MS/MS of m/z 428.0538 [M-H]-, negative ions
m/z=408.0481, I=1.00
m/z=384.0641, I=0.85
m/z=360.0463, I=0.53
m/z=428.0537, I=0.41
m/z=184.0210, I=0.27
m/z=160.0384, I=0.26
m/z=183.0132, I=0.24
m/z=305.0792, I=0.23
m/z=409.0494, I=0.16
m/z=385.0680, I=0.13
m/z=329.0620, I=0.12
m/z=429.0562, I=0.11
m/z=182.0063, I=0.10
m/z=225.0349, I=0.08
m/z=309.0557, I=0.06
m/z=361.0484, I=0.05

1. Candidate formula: C17H14F3N3O5S
2. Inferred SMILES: Cn1c(=O)n(C)c2cc(S(=O)(=O)Nc3ccc(C(=O)O)c(C(F)(F)F)c3)ccc21
3. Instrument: Bruker timsTOF Pro 2
4. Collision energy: 40 eV
5. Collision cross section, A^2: 193.6
